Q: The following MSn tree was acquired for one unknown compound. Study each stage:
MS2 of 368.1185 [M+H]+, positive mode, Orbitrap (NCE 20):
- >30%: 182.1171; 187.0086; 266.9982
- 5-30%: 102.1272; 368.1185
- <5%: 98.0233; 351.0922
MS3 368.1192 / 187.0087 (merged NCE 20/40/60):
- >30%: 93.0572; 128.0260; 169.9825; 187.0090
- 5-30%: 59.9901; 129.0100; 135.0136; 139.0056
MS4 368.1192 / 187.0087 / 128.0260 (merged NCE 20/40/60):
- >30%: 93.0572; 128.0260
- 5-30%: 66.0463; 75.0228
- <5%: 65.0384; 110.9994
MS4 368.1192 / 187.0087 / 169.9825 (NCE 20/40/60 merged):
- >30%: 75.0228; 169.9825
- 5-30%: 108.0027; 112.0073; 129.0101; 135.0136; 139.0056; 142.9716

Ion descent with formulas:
C17H23ClN3O2S+, minus C10H15NO2 gives C7H8ClN2S+, minus CHNS gives C6H7ClN+
C17H23ClN3O2S+, minus C10H15NO2 gives C7H8ClN2S+, minus H3N gives C7H5ClNS+
Formula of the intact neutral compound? C17H22ClN3O2S
Tentative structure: CCCCCCNC(=O)CC1SC(Nc2ccc(Cl)cc2)=NC1=O
